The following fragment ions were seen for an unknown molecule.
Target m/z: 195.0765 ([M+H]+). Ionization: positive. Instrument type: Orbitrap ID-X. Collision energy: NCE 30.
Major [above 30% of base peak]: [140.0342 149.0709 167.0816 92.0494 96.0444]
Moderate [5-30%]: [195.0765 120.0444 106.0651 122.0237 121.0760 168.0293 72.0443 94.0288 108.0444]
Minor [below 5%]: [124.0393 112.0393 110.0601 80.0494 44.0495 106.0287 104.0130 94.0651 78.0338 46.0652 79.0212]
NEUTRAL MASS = 194.0691
NEUTRAL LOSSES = CO (carbon monoxide) to 167.0816; CH2O2 (formic acid (or H2O + CO)) to 149.0709
FORMULA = C9H10N2O3
SMILES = CN(C)C(=O)c1cccc(C(=O)O)n1
